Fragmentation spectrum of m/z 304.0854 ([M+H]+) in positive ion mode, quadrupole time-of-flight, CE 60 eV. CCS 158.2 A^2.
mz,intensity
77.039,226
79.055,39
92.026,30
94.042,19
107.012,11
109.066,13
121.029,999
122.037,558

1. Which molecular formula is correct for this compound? C12H17NO6S
2. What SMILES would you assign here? COc1cccc(S(=O)(=O)N(C)CCC(=O)O)c1OC
